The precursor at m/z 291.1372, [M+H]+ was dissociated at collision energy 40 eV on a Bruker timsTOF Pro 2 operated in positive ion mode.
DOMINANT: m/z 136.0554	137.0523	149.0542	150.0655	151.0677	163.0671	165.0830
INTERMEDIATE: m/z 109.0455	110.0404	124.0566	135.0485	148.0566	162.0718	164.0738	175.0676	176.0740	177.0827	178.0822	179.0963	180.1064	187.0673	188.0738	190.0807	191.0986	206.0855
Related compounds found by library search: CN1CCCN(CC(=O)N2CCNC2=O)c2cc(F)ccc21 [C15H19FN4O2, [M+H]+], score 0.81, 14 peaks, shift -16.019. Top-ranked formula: C13H15FN6O. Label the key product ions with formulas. 165.0830 C9H10FN2+, 151.0677 C8H8FN2+, 137.0523 C7H6FN2+. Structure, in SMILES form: CN1CCCN(C(=O)Cn2cnnn2)c2ccc(F)cc21.
